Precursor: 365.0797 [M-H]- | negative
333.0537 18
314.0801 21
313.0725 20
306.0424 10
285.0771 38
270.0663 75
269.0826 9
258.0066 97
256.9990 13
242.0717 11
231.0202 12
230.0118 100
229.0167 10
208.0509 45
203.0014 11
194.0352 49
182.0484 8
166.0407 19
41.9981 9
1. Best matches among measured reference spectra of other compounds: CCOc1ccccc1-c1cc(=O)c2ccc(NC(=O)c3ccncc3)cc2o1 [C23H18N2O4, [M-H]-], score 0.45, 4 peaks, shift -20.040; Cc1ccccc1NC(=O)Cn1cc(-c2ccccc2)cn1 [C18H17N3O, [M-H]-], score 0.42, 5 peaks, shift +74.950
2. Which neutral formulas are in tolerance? C12H12ClFN10O (+0.5 ppm), C14H23ClF4S2 (+1.1 ppm), C19H15ClN4O2 (-3.8 ppm), C10H17ClFN8O2P (-4.1 ppm); 73 CHNOPSFCl formulas within 5 ppm
3. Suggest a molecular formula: C19H15ClN4O2
4. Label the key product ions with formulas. 285.0771 C17H9N4O-; 258.0066 C12H5ClN3O2-; 230.0118 C11H5ClN3O-; 208.0509 C12H6N3O-; 194.0352 C11H4N3O-
5. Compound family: Organoheterocyclic compounds > Indoles and derivatives > Pyridoindoles
6. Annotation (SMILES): COc1c(Cl)cc2c([nH]c3cnccc32)c1NC(=O)c1cccnc1C
7. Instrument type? Orbitrap ID-X
8. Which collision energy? 60% (normalized)
